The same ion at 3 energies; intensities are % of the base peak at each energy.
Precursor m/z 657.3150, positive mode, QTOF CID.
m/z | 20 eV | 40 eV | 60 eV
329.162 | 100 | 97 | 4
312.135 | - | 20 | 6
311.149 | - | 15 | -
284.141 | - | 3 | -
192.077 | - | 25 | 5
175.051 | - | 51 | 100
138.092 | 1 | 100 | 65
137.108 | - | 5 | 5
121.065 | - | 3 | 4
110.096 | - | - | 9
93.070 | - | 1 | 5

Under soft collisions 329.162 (C17H21N4O3+) leads; under hard collisions 175.051 (C9H7N2O2+) leads.
1. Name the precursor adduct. [2M+H]+
2. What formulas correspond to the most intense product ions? 329.162 C17H21N4O3+; 312.135 C17H18N3O3+; 192.077 C9H10N3O2+; 175.051 C9H7N2O2+; 138.092 C8H12NO+
3. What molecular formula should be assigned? C17H20N4O3
4. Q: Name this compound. N-[(2S,3R)-2-cyclopropyl-6-oxopiperidin-3-yl]-7-methoxy-1H-indazole-3-carboxamide
5. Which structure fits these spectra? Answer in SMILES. COc1cccc2c(C(=O)NC3CCC(=O)NC3C3CC3)n[nH]c12
